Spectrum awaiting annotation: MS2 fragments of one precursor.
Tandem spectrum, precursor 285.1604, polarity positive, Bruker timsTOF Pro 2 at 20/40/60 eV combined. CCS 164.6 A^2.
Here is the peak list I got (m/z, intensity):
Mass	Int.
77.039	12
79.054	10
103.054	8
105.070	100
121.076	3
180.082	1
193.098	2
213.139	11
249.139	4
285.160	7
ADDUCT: [M+H]+
NEUTRAL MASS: 284.1525
PRECURSOR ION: C17H21N2O2+
FRAGMENTS: 213.139 C14H17N2+, 105.070 C8H9+, 77.039 C6H5+
DIAGNOSTIC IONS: 77.039 = phenyl
FORMULA: C17H20N2O2
RDBE: 9
GROUPS: amide; alcohol; aniline nitrogen; benzene ring
SMILES: Cc1ccccc1CNc1ccccc1NC(=O)C(C)O
NAME: 2-hydroxy-N-(2-{[(2-methylphenyl)methyl]amino}phenyl)propanamide
